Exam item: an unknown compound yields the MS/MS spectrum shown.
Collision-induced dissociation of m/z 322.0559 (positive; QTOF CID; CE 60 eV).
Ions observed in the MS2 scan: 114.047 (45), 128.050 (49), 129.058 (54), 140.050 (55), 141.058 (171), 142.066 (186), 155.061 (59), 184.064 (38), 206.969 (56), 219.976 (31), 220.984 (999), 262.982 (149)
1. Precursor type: [M+H]+
2. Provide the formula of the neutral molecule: C14H16BrN3O
3. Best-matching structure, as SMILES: CCN(C)C(=O)NCc1cc2cccnc2cc1Br
